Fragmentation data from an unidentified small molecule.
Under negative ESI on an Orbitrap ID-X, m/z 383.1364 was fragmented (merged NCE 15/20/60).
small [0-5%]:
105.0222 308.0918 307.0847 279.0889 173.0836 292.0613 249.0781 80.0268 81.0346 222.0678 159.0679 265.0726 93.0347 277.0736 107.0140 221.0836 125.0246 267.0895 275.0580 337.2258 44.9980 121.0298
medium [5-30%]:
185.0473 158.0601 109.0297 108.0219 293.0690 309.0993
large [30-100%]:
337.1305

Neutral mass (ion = [M+HCOO]-): 383.1364 - 44.9982 = 338.1382 Da.
5 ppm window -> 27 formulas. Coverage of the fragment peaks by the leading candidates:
C9H20FN8O3P +0.6 ppm, 94%
C18H18N4O3 +0.9 ppm, 99%
C16H20F2N4S +1.5 ppm, 94%
C13H19ClN8O +3.4 ppm, 97%
C12H19N8O2P +4.0 ppm, 99%
Candidate C18H18N4O3 preferred (+0.9 ppm, RDBE 12); candidates such as C12H19N8O2P achieve the same coverage only with more heteroatom kinds.
Fragment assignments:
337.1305 C18H17N4O3-, loss of formic acid from the adduct (CH2O2)
309.0993 C16H13N4O3-, loss of C3H6O2
307.0847 C16H11N4O3-, loss of C3H8O2
293.0690 C15H9N4O3-, loss of C4H10O2
185.0473 C9H5N4O-, loss of C10H14O4
What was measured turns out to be CCOc1ccc(C(=O)Nc2cccc(-c3ncn[nH]3)c2)cc1OC, i.e. C18H18N4O3.
